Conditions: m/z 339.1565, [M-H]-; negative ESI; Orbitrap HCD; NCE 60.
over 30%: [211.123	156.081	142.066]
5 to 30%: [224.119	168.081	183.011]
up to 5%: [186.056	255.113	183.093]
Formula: C17H20N6O2
Fragments: 211.123 C14H15N2-, 186.056 C11H8NO2-, 168.081 C12H10N-, 156.081 C11H10N-, 142.066 C10H8N-
Smiles: Cn1nnc(CN2CCC(c3c[nH]c4ccc(C(=O)O)cc34)CC2)n1
